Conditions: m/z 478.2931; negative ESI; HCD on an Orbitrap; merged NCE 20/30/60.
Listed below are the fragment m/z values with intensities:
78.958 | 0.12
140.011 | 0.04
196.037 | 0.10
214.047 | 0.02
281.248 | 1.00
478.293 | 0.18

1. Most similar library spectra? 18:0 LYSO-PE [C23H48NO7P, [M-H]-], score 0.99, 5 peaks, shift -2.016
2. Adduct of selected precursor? [M-H]-
3. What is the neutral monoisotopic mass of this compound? 479.3012
4. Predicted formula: C23H46NO7P
5. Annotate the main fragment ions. 281.248 C18H33O2-; 140.011 C2H7NO4P-; 78.958 O3P-
6. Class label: Lipids and lipid-like molecules / Glycerophospholipids
7. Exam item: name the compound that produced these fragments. LPE 18:1
8. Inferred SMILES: C(CCCCC=CCCCCCCCC)CCC(=O)OCC(O)COP(=O)(O)OCCN
